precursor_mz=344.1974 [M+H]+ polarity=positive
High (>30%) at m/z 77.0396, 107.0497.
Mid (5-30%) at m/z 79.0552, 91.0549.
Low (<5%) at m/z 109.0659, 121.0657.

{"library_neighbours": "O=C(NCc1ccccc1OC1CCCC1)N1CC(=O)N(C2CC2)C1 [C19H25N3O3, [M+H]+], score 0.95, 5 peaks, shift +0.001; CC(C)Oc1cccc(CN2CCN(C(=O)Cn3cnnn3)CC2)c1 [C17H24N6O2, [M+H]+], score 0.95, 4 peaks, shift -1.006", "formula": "C19H25N3O3", "fragments": "107.0497 C7H7O+, 91.0549 C7H7+, 79.0552 C6H7+, 77.0396 C6H5+", "smiles": "Cc1nnc(C23COCC2CN(Cc2ccccc2OC(C)C)C3)o1", "instrument": "Bruker timsTOF Pro 2", "collision_energy": "60 eV", "ccs": "180.4"}
